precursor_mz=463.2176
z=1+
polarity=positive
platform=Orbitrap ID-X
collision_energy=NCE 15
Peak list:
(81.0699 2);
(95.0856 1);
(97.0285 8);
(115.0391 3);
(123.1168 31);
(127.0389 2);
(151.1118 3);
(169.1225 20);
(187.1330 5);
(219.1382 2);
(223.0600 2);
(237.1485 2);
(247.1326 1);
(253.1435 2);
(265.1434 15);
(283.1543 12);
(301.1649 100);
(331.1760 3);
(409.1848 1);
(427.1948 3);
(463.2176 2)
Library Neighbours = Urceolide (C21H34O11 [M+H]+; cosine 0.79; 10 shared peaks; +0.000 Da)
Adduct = [M+H]+
Candidate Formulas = C21H34O11 (+0.5 ppm), C17H33F3N4O5S (-4.4 ppm), C24H40Cl2O2S (-4.9 ppm); 100 CHNOPSFCl formulas within 5 ppm
Formula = C21H34O11
